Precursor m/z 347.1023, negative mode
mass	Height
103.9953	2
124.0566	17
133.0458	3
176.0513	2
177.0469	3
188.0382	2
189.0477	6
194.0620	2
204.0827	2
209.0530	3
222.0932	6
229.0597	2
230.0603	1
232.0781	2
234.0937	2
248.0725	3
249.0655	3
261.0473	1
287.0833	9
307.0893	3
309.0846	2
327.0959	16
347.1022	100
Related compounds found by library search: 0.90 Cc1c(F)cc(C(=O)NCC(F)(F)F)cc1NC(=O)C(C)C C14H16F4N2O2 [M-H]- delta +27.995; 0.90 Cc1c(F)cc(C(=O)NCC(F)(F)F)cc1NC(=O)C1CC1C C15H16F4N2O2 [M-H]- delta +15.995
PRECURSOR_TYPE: [M-H]-
What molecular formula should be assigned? C15H16F4N2O3
Losses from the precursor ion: FH (hydrogen fluoride) to 327.0959
Please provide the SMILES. Cc1c(F)cc(C(=O)NCC(F)(F)F)cc1NC(=O)C1CCCO1
Chemical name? N-{3-fluoro-2-methyl-5-[(2,2,2-trifluoroethyl)carbamoyl]phenyl}oxolane-2-carboxamide
MS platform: Bruker timsTOF Pro 2
Energy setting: stepped 20/40/60 eV
CCS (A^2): 174.1
